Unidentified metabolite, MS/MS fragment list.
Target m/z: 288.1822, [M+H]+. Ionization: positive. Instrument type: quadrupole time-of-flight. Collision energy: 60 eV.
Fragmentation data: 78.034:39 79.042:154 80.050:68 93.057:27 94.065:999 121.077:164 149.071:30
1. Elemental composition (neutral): C15H21N5O
2. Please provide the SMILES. CC(CNC(=O)c1ccnc(N(C)C)c1)Cn1ccnc1
